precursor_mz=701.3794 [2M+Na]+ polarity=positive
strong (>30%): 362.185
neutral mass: 339.1947
formula: C20H25N3O2
fragments: 362.185 C20H25N3NaO2+
instrument: Bruker timsTOF Pro 2
collision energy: 40 eV
ccs: 264.8
